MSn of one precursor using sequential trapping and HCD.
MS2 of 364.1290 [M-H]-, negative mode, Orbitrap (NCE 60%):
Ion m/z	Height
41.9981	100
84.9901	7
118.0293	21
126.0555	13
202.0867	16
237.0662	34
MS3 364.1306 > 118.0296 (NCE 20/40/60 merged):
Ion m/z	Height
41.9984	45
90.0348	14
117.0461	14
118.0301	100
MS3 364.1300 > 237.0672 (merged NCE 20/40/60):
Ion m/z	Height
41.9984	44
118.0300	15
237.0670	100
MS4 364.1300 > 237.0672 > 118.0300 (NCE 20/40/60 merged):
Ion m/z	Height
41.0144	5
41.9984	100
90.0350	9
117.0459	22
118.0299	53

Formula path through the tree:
C20H18N3O4- -(C6H9NO2)-> C14H9N2O2-
Q: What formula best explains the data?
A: C20H19N3O4
Q: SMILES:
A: O=c1c2ccc(C(=O)NC(CO)C3CC3)cc2[nH]c(=O)n1-c1ccccc1
